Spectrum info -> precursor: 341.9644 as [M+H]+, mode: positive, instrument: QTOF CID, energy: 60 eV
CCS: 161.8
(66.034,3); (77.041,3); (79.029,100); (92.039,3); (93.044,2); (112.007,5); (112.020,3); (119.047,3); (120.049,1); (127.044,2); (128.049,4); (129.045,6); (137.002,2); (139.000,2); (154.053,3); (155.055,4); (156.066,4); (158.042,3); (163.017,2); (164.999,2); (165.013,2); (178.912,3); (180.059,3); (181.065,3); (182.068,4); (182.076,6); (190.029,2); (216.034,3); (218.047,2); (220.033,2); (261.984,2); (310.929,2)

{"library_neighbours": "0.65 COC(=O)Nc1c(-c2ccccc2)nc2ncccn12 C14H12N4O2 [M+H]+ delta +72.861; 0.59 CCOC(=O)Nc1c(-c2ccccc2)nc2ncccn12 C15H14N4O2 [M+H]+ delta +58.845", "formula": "C12H9BrClN3O2", "smiles": "COc1c(Br)cc(Cl)cc1NC(=O)c1cnccn1"}
